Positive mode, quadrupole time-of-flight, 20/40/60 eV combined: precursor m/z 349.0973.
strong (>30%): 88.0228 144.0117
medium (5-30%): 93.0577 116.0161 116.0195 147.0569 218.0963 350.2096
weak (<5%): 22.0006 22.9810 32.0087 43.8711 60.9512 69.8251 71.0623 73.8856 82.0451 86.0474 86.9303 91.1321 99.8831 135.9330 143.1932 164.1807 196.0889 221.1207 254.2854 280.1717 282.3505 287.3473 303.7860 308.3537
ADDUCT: [M+H]+
FORMULA: C15H16N4O4S
SMILES: Cc1nc(COc2ccc(NC(=O)CN3CSCC3=O)cc2)no1
